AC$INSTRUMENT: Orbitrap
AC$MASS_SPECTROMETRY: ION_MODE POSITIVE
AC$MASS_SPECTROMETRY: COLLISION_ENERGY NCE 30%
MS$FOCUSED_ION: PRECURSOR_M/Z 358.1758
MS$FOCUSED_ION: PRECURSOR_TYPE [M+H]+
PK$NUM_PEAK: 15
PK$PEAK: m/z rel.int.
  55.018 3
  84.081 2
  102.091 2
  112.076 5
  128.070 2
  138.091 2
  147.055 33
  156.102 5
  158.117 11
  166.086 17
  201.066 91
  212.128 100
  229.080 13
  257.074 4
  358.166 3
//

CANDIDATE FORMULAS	C19H23N3O4 (-0.9 ppm), C19H29ClFNS (-2.2 ppm), C14H32ClN3OS2 (+2.8 ppm), C13H29Cl2N5O2 (-3.7 ppm), C18H26F2NO2P (+4.5 ppm); 27 CHNOPSFCl formulas within 5 ppm
FORMULA	C19H23N3O4
PRECURSOR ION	C19H24N3O4+
FRAGMENTS	212.128 C11H18NO3+; 201.066 C11H9N2O2+; 147.055 C8H7N2O+
GROUPS	ester; amide; benzene ring; piperidine; pyrimidine
SMILES	CCOC(=O)C1CCCN(C(=O)CCn2cnc3ccccc3c2=O)C1
